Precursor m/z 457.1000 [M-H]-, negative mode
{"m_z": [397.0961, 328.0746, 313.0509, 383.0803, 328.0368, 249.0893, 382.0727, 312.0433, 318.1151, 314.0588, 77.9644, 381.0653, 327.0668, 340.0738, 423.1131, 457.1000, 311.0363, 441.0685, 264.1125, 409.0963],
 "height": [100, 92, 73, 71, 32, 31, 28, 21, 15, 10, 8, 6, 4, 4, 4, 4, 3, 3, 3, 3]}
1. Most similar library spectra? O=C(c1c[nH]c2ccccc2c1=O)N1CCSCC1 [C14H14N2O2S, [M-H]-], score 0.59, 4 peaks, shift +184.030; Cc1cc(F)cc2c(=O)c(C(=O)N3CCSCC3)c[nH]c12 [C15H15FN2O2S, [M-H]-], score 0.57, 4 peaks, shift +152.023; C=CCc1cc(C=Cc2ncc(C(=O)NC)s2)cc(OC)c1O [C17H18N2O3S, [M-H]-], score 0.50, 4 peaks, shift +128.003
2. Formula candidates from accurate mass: C22H21ClFN4O2P (-0.4 ppm), C21H22N4O4S2 (-2.1 ppm), C21H20ClFN6OS (-4.2 ppm), C16H20ClFN8O3S (+4.6 ppm); 188 CHNOPSFCl formulas within 5 ppm
3. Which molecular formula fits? C21H22N4O4S2
4. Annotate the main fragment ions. 423.1131 C21H19N4O4S-; 397.0961 C19H17N4O4S-; 383.0803 C18H15N4O4S-; 381.0653 C18H13N4O4S-; 328.0746 C16H14N3O3S-; 312.0433 C15H10N3O3S-
5. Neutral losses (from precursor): H2S (hydrogen sulfide) to 423.1131
6. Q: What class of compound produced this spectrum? Organoheterocyclic compounds > Quinolines and derivatives > Quinoline carboxamides
7. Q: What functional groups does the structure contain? amide, methoxy, aniline nitrogen, sulfonamide, thioether, benzene ring, pyridine
8. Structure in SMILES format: COc1cccc2c(Nc3ccc(S(N)(=O)=O)cc3)cc(C(=O)N3CCSCC3)nc12
9. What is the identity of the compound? 4-{[8-METHOXY-2-(THIOMORPHOLINE-4-CARBONYL)QUINOLIN-4-YL]AMINO}BENZENE-1-SULFONAMIDE
10. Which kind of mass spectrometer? Orbitrap ID-X
11. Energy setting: NCE 45%
